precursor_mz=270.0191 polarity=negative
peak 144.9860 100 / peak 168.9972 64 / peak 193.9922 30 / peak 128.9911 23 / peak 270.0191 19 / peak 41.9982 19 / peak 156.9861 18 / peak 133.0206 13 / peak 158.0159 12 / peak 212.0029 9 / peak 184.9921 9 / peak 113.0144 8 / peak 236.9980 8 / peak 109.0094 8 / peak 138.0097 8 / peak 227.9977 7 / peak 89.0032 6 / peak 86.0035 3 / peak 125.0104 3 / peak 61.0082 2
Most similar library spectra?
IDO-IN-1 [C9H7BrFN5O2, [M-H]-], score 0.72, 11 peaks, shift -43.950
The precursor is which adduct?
[M-H]-
Uncharged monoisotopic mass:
271.0272
Formulas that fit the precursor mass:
C9H9N3O5S (+0.3 ppm), C9H15ClFNOS2 (-1.4 ppm), C8H7FN5O3P (-2.5 ppm), C9H7ClFN5O2 (-3.2 ppm); 18 CHNOPSFCl formulas within 5 ppm
Identify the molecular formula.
C9H7ClFN5O2
Key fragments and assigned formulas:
193.9922 C8H2ClFN3-; 168.9972 C7H3ClFN2-; 133.0206 C7H2FN2-; 128.9911 C6H3ClF-; 41.9982 CNO-
From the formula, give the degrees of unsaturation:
8
SMILES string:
Nc1nonc1C(=Nc1ccc(F)c(Cl)c1)NO
MS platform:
Orbitrap ID-X, MSn scans merged into one pseudo-MS2
Energy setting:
NCE 20/30/40/60 merged
